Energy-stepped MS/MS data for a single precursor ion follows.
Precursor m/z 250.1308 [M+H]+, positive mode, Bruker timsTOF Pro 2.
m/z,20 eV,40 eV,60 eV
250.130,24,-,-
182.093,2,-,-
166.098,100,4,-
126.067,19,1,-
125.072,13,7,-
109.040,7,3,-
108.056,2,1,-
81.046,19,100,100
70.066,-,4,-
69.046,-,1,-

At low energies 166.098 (C8H12N3O+) dominates the spectrum; 81.046 (C4H5N2+) does so at high energies.
Q: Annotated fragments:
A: 166.098 C8H12N3O+; 126.067 C5H8N3O+; 125.072 C6H9N2O+; 81.046 C4H5N2+
Q: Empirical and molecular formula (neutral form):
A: C11H15N5O2
Q: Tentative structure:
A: Cc1noc(C(C)(C)NC(=O)Cn2cccn2)n1
Q: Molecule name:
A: N-[2-(3-methyl-1,2,4-oxadiazol-5-yl)propan-2-yl]-2-(1H-pyrazol-1-yl)acetamide
